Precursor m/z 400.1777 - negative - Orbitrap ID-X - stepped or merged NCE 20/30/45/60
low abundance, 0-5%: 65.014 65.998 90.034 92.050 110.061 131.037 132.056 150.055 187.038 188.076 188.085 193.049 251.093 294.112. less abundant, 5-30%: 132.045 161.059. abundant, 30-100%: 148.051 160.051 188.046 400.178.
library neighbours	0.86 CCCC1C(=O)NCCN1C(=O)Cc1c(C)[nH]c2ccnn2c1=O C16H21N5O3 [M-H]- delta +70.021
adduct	[M-H]-
formula	C23H23N5O2
fragments	188.046 C9H6N3O2-, 161.059 C8H7N3O-, 160.051 C8H6N3O-, 148.051 C7H6N3O-, 132.045 C8H6NO-
smiles	c1c[nH]n2c(=O)c(CC(=O)N(Cc3ccccc3)C(C)c3ccccn3)c(C)nc12
